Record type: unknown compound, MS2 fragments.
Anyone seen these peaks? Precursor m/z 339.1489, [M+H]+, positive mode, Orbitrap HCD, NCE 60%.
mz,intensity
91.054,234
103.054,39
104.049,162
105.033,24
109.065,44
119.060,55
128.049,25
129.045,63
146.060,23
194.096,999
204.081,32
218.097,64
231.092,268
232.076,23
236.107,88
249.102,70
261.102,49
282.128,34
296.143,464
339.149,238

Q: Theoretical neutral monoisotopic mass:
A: 338.1419
Q: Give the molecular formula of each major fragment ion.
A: 261.102 C17H13N2O+; 249.102 C16H13N2O+; 231.092 C16H11N2+; 91.054 C7H7+
Q: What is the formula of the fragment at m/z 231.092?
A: C16H11N2+
Q: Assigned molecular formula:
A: C23H18N2O
Q: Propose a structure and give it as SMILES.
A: c1(-c2ccccc2)cc(-c2ccccc2)n(-c2ccc(C)cc2)c(=O)n1
